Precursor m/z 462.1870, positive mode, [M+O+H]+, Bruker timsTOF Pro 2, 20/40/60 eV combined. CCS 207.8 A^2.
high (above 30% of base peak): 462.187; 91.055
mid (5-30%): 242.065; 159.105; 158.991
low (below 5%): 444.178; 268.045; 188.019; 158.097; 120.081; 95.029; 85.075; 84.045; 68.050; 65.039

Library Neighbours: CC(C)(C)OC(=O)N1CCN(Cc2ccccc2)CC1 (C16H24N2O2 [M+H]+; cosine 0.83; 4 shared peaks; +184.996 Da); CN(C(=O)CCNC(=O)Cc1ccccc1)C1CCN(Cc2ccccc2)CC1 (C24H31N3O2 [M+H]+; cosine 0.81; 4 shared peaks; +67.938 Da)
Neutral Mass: 445.1835
Formula: C23H28FN3O3S
Diagnostic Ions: 91.055 = benzyl/tropylium
Smiles: O=C(NC1CCN(Cc2ccccc2)C1)C1CCCN(S(=O)(=O)c2ccc(F)cc2)C1
Name: N-(1-benzylpyrrolidin-3-yl)-1-(4-fluorobenzenesulfonyl)piperidine-3-carboxamide
